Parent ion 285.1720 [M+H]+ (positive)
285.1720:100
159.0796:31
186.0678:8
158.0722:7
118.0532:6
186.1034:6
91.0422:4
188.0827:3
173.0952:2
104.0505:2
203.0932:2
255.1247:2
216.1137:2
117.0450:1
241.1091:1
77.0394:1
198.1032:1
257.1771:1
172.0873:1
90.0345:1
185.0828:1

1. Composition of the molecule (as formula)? C16H20N4O
2. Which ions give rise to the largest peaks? 188.0827 C10H10N3O+, 186.0678 C10H8N3O+, 159.0796 C11H11O+, 158.0722 C9H8N3+, 91.0422 C6H5N+
3. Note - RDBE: 9
4. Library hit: 4-(5-methyl-4H-1,2,4-triazol-3-yl)-N-[1-(propan-2-yl)cyclopropyl]benzamide
5. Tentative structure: Cc1nnc(-c2ccc(C(=O)NC3(C(C)C)CC3)cc2)[nH]1
6. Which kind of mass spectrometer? Bruker timsTOF Pro 2
7. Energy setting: stepped 20/40/60 eV
8. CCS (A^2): 180.4
